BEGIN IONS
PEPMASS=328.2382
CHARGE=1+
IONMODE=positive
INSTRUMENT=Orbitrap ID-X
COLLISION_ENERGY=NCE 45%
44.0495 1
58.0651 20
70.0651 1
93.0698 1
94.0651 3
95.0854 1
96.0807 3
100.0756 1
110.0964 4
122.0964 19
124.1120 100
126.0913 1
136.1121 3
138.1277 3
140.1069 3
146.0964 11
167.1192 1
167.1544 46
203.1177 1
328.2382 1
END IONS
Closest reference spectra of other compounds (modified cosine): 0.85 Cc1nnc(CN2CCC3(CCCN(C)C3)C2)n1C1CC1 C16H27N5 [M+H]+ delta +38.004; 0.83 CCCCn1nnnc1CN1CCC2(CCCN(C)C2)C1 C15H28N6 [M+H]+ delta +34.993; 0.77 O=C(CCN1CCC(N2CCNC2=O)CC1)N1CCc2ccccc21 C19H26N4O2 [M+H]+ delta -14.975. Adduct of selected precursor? [M+H]+. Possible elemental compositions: C20H29N3O (-0.4 ppm), C10H27F2N9O (+0.8 ppm), C12H31ClFN7 (-1.3 ppm), C15H29F4N3 (+3.6 ppm), C13H26FN9 (+4.3 ppm); 6 CHNOPSFCl formulas within 5 ppm. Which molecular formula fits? C20H29N3O. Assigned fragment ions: 167.1544 C10H19N2+, 146.0964 C10H12N+, 124.1120 C8H14N+, 122.0964 C8H12N+, 58.0651 C3H8N+. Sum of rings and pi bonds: 8. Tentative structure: CN1CCCC2(CCN(CC(=O)Nc3ccc4c(c3)CCC4)C2)C1.
